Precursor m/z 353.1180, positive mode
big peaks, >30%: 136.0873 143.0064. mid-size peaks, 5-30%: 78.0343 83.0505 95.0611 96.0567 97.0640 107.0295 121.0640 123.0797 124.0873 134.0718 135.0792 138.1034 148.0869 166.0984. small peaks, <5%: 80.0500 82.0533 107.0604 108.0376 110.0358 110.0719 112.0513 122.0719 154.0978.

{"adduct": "[M+H]+", "candidate_formulas": "C16H18ClFN4O2 (+1.4 ppm), C16H21ClN4OS (-4.9 ppm), C10H18F5N4O2P (+5.6 ppm), C11H16ClF3N8 (-8.9 ppm); 101 CHNOPSFCl formulas within 10 ppm", "formula": "C16H18ClFN4O2", "fragments": "148.0869 C8H10N3+; 143.0064 C7H5ClF+; 136.0873 C7H10N3+; 134.0718 C7H8N3+; 124.0873 C6H10N3+; 97.0640 C6H9O+; 83.0505 C5H7O+; 78.0343 C5H4N+", "smiles": "Cc1nnc(C2OCCC2CNC(=O)Cc2ccc(F)cc2Cl)[nH]1", "instrument": "Bruker timsTOF Pro 2", "collision_energy": "60 eV", "ccs": "178.3"}
